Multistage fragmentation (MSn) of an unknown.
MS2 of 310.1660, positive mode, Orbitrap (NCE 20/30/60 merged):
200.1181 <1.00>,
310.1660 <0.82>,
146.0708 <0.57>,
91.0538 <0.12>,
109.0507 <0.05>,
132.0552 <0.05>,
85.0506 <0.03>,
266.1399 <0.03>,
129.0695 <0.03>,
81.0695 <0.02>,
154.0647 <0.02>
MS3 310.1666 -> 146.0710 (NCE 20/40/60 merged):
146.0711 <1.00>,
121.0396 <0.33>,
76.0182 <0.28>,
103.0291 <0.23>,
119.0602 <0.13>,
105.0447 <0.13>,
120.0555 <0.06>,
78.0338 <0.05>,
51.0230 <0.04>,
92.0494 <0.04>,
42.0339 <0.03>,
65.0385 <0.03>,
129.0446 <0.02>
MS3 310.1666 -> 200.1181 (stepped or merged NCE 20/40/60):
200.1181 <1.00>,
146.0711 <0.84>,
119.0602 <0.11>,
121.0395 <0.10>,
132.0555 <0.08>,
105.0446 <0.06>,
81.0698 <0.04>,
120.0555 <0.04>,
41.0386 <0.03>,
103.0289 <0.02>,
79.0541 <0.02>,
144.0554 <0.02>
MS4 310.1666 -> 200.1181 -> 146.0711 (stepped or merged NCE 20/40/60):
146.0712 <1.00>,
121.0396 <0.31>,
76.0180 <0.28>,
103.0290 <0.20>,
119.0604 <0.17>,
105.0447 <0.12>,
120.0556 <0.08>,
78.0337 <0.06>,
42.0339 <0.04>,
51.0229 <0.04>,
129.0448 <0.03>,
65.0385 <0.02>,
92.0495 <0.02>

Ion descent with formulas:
C17H20N5O+ -(C9H12N2O)-> C8H8N3+
C17H20N5O+ -(C5H6N2O)-> C12H14N3+ -(C4H6)-> C8H8N3+
Question: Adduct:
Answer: [M+H]+
Question: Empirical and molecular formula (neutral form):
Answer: C17H19N5O
Question: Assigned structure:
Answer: n1cc(C)cnc1OCC1CCCN(c2ccc(C#N)cn2)C1
